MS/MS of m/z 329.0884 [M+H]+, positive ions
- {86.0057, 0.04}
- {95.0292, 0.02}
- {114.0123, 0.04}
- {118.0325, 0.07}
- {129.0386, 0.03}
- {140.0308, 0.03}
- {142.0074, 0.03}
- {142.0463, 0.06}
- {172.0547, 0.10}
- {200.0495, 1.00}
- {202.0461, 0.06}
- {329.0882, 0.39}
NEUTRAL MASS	328.0806
FORMULA	C13H14F2N4O2S
FRAGMENTS	200.0495 C7H10N3O2S+; 142.0463 C7H6F2N+; 140.0308 C7H4F2N+; 114.0123 C3H4N3S+
SMILES	COCCn1cnnc1SCC(=O)Nc1cc(F)ccc1F
INSTRUMENT	Bruker timsTOF Pro 2
COLLISION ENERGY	20/40/60 eV combined
CCS	174.0
